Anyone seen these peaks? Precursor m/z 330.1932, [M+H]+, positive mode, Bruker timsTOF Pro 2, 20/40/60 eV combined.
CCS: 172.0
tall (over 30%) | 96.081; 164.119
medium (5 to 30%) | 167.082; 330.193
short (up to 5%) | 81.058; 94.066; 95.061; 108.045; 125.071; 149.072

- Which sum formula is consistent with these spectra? C17H23N5O2
- Suggested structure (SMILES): CC(=O)NCc1cc(OC2CCN(CCn3cccn3)C2)ccn1
